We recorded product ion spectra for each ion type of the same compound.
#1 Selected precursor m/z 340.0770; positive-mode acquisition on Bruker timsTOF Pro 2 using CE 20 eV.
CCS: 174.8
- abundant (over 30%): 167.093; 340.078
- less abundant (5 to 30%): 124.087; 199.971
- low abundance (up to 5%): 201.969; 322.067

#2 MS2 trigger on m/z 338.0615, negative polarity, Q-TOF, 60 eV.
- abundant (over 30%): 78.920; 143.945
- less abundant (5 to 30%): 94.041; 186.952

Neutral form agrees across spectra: 339.0697 from 340.0770 as [M+H]+, 339.0688 from 338.0615 as [M-H]-.
Give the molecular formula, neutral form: C13H18BrN5O. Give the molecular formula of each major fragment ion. from the [M-H]- precursor, 186.952 C5H4BrN2O-, 143.945 C4H3BrN-, 94.041 C4H4N3-, 78.920 Br-. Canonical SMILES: CCn1cc(Br)cc1C(=O)NCC(C)c1nncn1C.
